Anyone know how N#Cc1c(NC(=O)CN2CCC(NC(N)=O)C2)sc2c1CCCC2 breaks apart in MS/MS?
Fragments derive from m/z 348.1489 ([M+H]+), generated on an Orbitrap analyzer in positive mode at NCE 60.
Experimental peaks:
231.095; 6 C13H15N2S+
191.064; 12 C10H11N2S+
125.071; 66 C6H9N2O+
99.091; 84 C5H11N2+
82.065; 100 C5H8N+
71.060; 7 C3H7N2+
70.065; 33 C4H8N+
55.054; 8 C4H7+
